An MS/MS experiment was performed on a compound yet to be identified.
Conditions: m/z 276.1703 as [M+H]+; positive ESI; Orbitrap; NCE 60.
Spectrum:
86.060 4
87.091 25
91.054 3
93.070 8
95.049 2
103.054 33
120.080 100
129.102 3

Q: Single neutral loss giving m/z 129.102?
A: C9H9NO
Q: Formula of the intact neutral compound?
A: C15H21N3O2
Q: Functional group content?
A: amide; primary amine; benzene ring; piperazine
Q: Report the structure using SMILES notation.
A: CC(=O)N1CCN(C(=O)C(N)Cc2ccccc2)CC1
